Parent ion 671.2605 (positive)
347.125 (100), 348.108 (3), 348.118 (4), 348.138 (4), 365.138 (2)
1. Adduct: [2M+Na]+
2. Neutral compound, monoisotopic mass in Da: 324.1353
3. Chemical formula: C15H21ClN4O2
4. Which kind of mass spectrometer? Bruker timsTOF Pro 2
5. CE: 20 eV
6. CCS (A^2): 260.5
